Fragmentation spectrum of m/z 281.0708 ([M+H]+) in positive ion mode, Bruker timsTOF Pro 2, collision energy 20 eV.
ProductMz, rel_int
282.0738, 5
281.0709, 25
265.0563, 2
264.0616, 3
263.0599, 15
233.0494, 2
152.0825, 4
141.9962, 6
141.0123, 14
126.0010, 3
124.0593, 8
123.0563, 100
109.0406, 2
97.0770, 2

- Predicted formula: C11H12N4O3S
- Which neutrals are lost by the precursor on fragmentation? H2O (water) to 263.0599
- Rings/DBs: 8
- Which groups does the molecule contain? carboxylic acid; amide; pyrazole; thiazole
- Putative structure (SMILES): Cc1cc(C(=O)NCc2nc(C(=O)O)cs2)n(C)n1
